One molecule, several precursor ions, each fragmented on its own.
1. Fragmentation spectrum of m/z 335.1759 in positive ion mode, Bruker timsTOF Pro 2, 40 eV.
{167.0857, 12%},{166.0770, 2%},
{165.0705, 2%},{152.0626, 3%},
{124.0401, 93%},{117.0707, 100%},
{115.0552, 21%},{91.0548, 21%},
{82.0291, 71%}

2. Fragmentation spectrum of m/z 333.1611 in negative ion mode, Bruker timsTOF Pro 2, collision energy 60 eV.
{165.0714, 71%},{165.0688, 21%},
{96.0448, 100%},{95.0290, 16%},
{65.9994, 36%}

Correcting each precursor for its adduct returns 334.1686 from 335.1759 as [M+H]+; 334.1684 from 333.1611 as [M-H]-.
formula	C21H22N2O2
fragments	from the [M-H]- precursor, 165.0714 C13H9-; 165.0688 C8H9N2O2-; 96.0448 C5H6NO-
smiles	Cc1noc(C)c1C(=O)NCCC(c1ccccc1)c1ccccc1
name	N-(3,3-diphenylpropyl)-3,5-dimethyl-1,2-oxazole-4-carboxamide
